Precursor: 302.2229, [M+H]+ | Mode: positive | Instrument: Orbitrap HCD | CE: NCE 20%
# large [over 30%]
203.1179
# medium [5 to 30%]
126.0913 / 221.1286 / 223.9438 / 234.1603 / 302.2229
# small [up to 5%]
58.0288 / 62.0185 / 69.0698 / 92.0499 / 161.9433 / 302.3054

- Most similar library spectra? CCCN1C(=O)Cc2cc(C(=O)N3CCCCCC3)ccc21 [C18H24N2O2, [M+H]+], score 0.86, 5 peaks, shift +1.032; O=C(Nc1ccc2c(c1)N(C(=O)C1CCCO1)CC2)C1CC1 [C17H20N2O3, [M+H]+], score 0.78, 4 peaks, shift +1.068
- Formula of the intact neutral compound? C18H27N3O
- What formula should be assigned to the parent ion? C18H28N3O+
- Assign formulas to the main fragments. 234.1603 C13H20N3O+; 203.1179 C12H15N2O+; 126.0913 C7H12NO+; 69.0698 C5H9+
- Which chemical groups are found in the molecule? urea; pyridine; piperidine
- Structure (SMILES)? CN(C(=O)N1CCC(Cc2cccnc2)CC1)C1CCCC1
